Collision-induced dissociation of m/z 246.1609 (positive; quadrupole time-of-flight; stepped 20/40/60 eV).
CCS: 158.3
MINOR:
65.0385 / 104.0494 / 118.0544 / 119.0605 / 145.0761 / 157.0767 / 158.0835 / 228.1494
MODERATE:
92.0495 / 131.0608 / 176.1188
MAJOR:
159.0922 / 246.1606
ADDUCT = [M+H]+
NEUTRAL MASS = 245.1528
FORMULA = C14H19N3O
GROUPS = amide, benzene ring, imidazole
SMILES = CC(C)C(=O)NCCCc1nc2ccccc2[nH]1
